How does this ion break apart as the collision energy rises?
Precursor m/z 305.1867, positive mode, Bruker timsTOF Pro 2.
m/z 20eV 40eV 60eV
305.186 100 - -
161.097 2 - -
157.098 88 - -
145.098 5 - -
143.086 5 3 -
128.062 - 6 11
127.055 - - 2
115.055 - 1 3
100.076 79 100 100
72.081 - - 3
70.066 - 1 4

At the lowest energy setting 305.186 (C17H25N2O3+) is the base peak; at the highest, 100.076 (C5H10NO+) is.
1. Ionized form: [M+H]+
2. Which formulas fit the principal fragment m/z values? 157.098 C7H13N2O2+, 128.062 C10H8+, 100.076 C5H10NO+
3. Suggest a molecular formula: C17H24N2O3
4. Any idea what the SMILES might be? O=C(CN1CCOCC1)NCC1CCOC1c1ccccc1
5. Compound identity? 2-(morpholin-4-yl)-N-{[(2S,3R)-2-phenyloxolan-3-yl]methyl}acetamide
